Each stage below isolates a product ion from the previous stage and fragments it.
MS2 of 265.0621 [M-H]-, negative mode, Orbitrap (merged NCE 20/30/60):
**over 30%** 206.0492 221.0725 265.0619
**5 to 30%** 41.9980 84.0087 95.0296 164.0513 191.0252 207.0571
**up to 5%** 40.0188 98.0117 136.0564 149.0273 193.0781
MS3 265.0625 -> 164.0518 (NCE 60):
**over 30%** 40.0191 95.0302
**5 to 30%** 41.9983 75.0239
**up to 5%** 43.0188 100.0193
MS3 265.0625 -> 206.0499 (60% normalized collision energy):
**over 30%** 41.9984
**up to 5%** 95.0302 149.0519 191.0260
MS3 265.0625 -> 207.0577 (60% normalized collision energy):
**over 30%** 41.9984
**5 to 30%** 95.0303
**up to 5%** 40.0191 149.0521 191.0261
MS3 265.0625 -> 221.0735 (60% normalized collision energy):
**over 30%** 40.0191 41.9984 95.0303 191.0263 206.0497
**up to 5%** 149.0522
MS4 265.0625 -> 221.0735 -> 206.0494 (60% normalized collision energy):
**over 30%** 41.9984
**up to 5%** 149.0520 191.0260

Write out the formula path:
C12H10FN2O4- -(C3H3NO3)-> C9H7FNO-
C12H10FN2O4- -(C2H3O2)-> C10H7FN2O2-
C12H10FN2O4- -(C2H2O2)-> C10H8FN2O2-
C12H10FN2O4- -(CO2)-> C11H10FN2O2- -(CH3)-> C10H7FN2O2-
1. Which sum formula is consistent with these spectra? C12H11FN2O4
2. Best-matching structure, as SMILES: CC1(c2ccc(F)cc2)NC(=O)N(CC(=O)O)C1=O
